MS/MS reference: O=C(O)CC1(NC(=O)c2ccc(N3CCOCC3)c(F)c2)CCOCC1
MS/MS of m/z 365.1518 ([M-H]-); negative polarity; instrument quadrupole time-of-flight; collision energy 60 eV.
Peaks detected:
intense (>30%):
91.019 [C6H3O-]; 160.077 [C10H10NO-]; 180.083 [C10H11FNO-]
moderate (5-30%):
111.022; 111.044 [C6H7O2-]; 116.050 [C8H6N-]; 130.067 [C9H8N-]; 222.093; 223.089 [C11H12FN2O2-]
faint (<5%):
110.060 [C6H8NO-]
